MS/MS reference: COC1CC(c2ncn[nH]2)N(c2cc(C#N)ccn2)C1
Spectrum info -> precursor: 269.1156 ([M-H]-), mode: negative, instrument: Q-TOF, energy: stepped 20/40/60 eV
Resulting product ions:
91.031(0.17); 94.041(0.06)
106.041(0.15); 118.041(1.00)
123.044(0.08); 138.067(0.22)
158.036(0.05); 237.090(0.60)
269.116(0.87)
